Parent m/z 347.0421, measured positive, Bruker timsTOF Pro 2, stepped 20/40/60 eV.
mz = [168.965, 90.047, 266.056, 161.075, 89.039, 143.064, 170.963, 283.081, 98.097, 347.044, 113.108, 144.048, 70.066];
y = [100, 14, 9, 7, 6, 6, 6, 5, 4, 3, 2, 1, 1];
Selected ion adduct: [M+H]+
Deduce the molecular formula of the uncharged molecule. C13H19BrN2O2S
Identity: 1-[(4-bromophenyl)methanesulfonyl]-2-methylpiperidin-4-amine
Report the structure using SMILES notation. CC1CC(N)CCN1S(=O)(=O)Cc1ccc(Br)cc1
